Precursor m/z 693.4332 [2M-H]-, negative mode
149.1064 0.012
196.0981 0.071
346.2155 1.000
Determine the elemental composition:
C19H29N3O3
Label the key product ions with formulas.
346.2155 C19H28N3O3-; 196.0981 C10H14NO3-
Name:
2-(4-{[(3-cyclopentyl-1-methyl-1H-pyrazol-5-yl)formamido]methyl}cyclohexyl)acetic acid
Which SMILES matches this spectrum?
Cn1nc(C2CCCC2)cc1C(=O)NCC1CCC(CC(=O)O)CC1
Instrument:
Bruker timsTOF Pro 2
Energy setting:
20/40/60 eV combined
CCS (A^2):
270.7
